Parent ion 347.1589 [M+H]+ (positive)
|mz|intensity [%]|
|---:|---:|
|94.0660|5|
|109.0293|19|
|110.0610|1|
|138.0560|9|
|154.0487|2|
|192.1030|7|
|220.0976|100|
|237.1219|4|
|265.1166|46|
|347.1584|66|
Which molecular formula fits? C16H21F3N2O3
Which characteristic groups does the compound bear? amide; piperidine; furan; trifluoromethyl
Any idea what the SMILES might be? CCN(CC(F)(F)F)C(=O)C1CCCN(C(=O)c2ccc(C)o2)C1
Instrument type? Bruker timsTOF Pro 2
Which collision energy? 20 eV
Collision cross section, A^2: 174.8
